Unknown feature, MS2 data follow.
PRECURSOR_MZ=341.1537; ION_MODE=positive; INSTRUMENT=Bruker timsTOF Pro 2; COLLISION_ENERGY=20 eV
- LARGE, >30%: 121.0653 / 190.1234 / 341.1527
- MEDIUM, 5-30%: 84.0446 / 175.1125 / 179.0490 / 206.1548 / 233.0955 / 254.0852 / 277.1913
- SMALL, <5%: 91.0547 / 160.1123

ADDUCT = [M+H]+
NEUTRAL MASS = 340.1457
PRECURSOR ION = C16H25N2O4S+
FRAGMENTS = 254.0852 C12H16NO3S+; 190.1234 C12H16NO+; 121.0653 C8H9O+
NEUTRAL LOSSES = C4H9NO (morpholine) to 254.0852
DIAGNOSTIC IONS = 91.0547 = benzyl/tropylium
FORMULA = C16H24N2O4S
RDBE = 6
GROUPS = methoxy, sulfonamide, benzene ring, morpholine, pyrrolidine
SMILES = c1cccc(CC2CCCN2S(=O)(=O)N2CCOCC2)c1OC
NAME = 4-({2-[(2-methoxyphenyl)methyl]pyrrolidin-1-yl}sulfonyl)morpholine
